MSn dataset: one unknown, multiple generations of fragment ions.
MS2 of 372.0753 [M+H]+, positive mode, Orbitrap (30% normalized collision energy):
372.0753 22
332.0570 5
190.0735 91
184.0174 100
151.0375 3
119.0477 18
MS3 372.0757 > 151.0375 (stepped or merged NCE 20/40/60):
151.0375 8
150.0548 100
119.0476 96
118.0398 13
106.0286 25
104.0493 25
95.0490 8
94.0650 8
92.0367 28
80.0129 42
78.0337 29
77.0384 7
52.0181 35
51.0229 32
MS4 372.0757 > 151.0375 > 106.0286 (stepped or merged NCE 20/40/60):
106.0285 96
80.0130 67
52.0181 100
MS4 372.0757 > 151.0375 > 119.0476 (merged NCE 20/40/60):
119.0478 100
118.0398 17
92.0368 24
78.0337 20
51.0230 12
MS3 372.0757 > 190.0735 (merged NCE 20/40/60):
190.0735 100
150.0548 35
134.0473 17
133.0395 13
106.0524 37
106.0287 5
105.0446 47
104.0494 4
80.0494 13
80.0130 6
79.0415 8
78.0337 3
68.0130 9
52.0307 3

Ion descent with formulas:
C16H14N5O4S+ -(C6H4N3O2S)-> C10H10N2O2+
formula: C16H13N5O4S
name: N-(CYANOMETHYL)-N-(2,3-DIHYDRO-1,4-BENZODIOXIN-6-YL)-[1,2,4]TRIAZOLO[4,3-A]PYRIDINE-6-SULFONAMIDE
smiles: N#CCN(c1ccc2c(c1)OCCO2)S(=O)(=O)c1ccc2nncn2c1
